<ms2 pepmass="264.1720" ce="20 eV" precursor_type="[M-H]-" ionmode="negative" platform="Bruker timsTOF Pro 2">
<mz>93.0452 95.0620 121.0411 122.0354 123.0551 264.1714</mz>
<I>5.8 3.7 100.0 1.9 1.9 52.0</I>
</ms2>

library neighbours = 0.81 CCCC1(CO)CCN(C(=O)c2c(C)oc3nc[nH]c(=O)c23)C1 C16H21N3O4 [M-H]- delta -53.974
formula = C14H23N3O2
fragments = 121.0411 C6H5N2O-; 95.0620 C5H7N2-; 93.0452 C5H5N2-
smiles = Cc1cc(CC(=O)N2CCC(CO)(C(C)C)C2)n[nH]1
